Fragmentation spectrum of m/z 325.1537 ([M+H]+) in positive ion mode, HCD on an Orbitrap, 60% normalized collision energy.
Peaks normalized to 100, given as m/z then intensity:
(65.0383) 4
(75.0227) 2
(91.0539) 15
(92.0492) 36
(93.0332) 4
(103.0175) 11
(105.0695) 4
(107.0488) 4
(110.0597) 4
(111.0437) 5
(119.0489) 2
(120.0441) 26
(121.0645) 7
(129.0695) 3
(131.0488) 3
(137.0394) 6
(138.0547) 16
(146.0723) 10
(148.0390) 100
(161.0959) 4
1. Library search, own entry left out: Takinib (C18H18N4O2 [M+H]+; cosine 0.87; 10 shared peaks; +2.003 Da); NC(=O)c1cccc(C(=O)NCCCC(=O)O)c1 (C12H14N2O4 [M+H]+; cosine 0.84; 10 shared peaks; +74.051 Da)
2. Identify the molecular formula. C19H20N2O3
3. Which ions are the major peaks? 148.0390 C8H6NO2+, 120.0441 C7H6NO+, 103.0175 C7H3O+, 92.0492 C6H6N+, 91.0539 C7H7+
4. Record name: 3-[2-(2-methoxyphenyl)pyrrolidine-1-carbonyl]benzamide
5. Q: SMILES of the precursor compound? COc1ccccc1C1CCCN1C(=O)c1cccc(C(N)=O)c1
